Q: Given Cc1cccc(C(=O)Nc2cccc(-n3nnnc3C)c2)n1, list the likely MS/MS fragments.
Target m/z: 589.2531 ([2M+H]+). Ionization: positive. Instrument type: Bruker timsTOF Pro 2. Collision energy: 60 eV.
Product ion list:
92.050 : 100
252.111 : 20
249.115 : 13
250.096 : 11
295.128 : 9
202.071 : 7
170.060 : 6
94.066 : 6
120.043 : 5
210.080 : 4
131.060 : 3
94.070 : 3
209.094 : 3
Collision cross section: 256.6
